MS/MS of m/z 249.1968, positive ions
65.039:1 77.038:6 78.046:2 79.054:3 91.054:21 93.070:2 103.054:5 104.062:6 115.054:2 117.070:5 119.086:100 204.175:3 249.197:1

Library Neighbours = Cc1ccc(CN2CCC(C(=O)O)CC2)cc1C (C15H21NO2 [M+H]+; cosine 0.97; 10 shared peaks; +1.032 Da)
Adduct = [M+H]+
Neutral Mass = 248.1889
Candidate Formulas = C12H25FN2O2 (-1.9 ppm), C15H24N2O (+2.7 ppm), C13H29O2P (-4.0 ppm), C14H29ClO (-4.7 ppm), C8H21FN8 (+8.9 ppm)
Formula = C15H24N2O
Groups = amide, secondary amine, benzene ring
Smiles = c1c(CNC(C)(C(N)=O)C(C)C)ccc(C)c1C
Instrument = Bruker timsTOF Pro 2
Collision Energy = stepped 20/40/60 eV
Ccs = 163.4
